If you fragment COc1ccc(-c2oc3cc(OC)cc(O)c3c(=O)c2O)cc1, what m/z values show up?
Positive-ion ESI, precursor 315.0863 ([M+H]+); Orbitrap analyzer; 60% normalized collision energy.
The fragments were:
121.0642,0.38;135.0435,0.26 C8H7O2+;167.0334,0.42 C8H7O4+;229.0491,0.33;243.0646,0.41 C14H11O4+;244.0725,0.72;271.0598,0.50 C15H11O5+;272.0677,1.00 C15H12O5+;300.0620,0.35 C16H12O6+;315.0857,0.24 C17H15O6+
